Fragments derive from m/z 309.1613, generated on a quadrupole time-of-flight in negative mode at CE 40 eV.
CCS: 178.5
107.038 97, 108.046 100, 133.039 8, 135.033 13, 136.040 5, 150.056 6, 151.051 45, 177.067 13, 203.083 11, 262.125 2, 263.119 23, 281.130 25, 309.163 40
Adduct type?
[M-H]-
Proposed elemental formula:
C19H22N2O2
Q: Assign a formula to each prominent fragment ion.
151.051 C7H7N2O2-, 108.046 C6H6NO-, 107.038 C6H5NO-
Deduced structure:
Cc1ccc(C)c(C2CCCN2C(=O)c2c[nH]c(C)cc2=O)c1
